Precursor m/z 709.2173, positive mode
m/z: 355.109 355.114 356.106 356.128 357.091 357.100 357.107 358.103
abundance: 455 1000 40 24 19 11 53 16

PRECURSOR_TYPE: [2M+H]+
State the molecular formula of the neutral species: C19H18N2O3S
State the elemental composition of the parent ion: C38H37N4O6S2+
Anyone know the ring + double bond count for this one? 12
Instrument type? Bruker timsTOF Pro 2
Collision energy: 20 eV
Collision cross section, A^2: 277.7
